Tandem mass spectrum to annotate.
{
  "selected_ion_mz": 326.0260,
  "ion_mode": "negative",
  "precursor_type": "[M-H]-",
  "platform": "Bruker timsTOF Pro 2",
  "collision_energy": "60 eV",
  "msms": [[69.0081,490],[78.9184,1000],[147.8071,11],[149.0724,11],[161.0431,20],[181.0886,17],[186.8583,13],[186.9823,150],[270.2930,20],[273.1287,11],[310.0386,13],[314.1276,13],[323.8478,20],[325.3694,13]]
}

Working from [M-H]-: M = 326.0260 + 1.0073 = 327.0333 Da.
Allowing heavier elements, C11H14BrN5O2 fits at +0.6 ppm (RDBE 7).
Product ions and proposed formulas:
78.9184 Br-, loss of C11H13N5O2; bromide
69.0081 C2HN2O-, loss of C9H12BrN3O
Portions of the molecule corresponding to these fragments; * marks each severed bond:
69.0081 *c1ncon1
Top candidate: 4-bromo-N-[1-(1,2,4-oxadiazol-3-yl)ethyl]-3-(propan-2-yl)-1H-pyrazole-5-carboxamide, C11H14BrN5O2, SMILES CC(C)c1n[nH]c(C(=O)NC(C)c2ncon2)c1Br
